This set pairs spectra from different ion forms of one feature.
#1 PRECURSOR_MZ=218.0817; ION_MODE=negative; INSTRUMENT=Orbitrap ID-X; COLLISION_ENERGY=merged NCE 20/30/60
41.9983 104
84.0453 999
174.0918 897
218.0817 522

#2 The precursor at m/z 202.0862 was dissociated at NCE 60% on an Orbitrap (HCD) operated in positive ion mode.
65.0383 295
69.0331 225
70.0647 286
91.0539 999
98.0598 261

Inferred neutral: 219.0890 from 218.0817 as [M-H]-; 219.0895 from 202.0862 as [M+H-H2O]+
Question: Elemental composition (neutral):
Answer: C12H13NO3
Question: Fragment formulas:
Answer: from the [M+H-H2O]+ precursor, 98.0598 C5H8NO+; 91.0539 C7H7+; 70.0647 C4H8N+; 69.0331 C4H5O+
Question: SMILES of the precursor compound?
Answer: O=C(O)c1cccc(CN2CCCC2=O)c1
